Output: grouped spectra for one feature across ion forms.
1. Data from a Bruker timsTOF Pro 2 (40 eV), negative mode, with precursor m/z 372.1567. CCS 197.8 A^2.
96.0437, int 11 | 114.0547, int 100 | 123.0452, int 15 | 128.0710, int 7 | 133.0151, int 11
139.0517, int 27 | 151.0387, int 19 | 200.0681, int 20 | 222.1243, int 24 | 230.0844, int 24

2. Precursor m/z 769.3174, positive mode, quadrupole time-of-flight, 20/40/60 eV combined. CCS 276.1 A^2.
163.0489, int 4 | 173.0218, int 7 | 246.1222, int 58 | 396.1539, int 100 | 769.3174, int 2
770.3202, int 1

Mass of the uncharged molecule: 373.1640 from 372.1567 as [M-H]-; 373.1641 from 769.3174 as [2M+Na]+.
Question: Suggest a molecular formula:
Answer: C19H23N3O5
Question: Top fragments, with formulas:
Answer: from the [2M+Na]+ precursor, 396.1539 C19H23N3NaO5+; 246.1222 C11H17N3NaO2+; 173.0218 C8H6NaO3+; 163.0489 C6H8N2NaO2+
Question: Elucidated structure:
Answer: COc1ccc(C(=O)N2CCCCC2c2nnc(C3CCCO3)o2)c(O)c1
Question: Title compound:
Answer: 5-methoxy-2-(2-{5-[(2R)-oxolan-2-yl]-1,3,4-oxadiazol-2-yl}piperidine-1-carbonyl)phenol
